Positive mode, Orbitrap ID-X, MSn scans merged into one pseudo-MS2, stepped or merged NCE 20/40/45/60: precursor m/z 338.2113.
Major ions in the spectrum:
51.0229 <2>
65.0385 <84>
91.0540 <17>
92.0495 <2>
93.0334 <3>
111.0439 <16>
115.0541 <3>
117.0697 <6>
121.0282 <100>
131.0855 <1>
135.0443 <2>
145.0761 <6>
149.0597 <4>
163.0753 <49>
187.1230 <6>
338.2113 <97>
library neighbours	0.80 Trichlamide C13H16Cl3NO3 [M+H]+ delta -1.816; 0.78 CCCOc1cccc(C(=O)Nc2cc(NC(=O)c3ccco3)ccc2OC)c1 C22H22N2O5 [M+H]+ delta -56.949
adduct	[M+H]+
formula	C22H27NO2
smiles	CCCOc1ccc(C(=O)N2CCC(Cc3ccccc3)CC2)cc1
